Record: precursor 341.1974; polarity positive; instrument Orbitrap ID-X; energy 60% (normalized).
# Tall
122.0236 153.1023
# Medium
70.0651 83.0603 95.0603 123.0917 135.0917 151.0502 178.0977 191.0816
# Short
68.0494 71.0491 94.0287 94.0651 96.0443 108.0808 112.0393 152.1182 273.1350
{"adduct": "[M+H]+", "neutral_mass": "340.1899", "fragments": "191.0816 C10H11N2O2+; 178.0977 C9H12N3O+; 135.0917 C8H11N2+; 122.0236 C6H4NO2+; 95.0603 C5H7N2+", "formula": "C19H24N4O2", "rdbe": "10", "smiles": "Cc1cnn(CC2CN(C(=O)c3ccc(OC4CCCC4)nc3)C2)c1", "name": "2-(cyclopentyloxy)-5-{3-[(4-methyl-1H-pyrazol-1-yl)methyl]azetidine-1-carbonyl}pyridine"}
